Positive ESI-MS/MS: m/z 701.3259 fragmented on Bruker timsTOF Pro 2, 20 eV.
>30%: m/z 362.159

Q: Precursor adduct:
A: [2M+Na]+
Q: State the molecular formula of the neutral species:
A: C18H21N5O2
Q: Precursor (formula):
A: C36H42N10NaO4+
